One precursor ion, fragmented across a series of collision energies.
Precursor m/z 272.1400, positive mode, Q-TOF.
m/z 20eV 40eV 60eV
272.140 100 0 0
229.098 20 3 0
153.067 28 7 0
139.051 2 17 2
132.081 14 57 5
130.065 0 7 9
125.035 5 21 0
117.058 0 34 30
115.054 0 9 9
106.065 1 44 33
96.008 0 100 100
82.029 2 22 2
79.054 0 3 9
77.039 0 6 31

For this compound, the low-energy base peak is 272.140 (C15H18N3O2+) and the high-energy base peak is 96.008 (C4H2NO2+).
What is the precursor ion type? [M+H]+
Product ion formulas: 229.098 C13H13N2O2+; 153.067 C7H9N2O2+; 139.051 C6H7N2O2+; 132.081 C9H10N+; 125.035 C5H5N2O2+; 117.058 C8H7N+; 106.065 C7H8N+; 96.008 C4H2NO2+
Identify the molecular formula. C15H17N3O2
What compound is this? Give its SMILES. O=C(c1ccon1)N1CCCN(c2ccccc2)CC1
